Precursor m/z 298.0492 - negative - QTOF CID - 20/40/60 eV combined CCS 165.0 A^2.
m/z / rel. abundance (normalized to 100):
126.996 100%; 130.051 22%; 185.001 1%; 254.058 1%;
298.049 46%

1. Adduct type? [M-H]-
2. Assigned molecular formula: C13H14ClNO5
3. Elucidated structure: O=C(O)C1CN(C(=O)COc2ccccc2Cl)CCO1
